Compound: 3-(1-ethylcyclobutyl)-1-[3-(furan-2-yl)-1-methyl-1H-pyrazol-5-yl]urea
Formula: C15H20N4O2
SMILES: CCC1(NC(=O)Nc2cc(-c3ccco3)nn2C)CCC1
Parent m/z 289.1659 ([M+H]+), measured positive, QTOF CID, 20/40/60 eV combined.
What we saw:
# strong (above 30% of base peak)
164.0827 [C8H10N3O+]; 190.0620 [C9H8N3O2+]
# medium (5-30%)
92.0502 [C6H6N+]; 119.0614 [C7H7N2+]; 136.0880 [C7H10N3+]; 149.0594; 162.0673 [C8H8N3O+]; 289.1665 [C15H21N4O2+]
# weak (below 5%)
105.0457 [C6H5N2+]; 106.0531 [C6H6N2+]; 109.0769 [C6H9N2+]; 120.0591
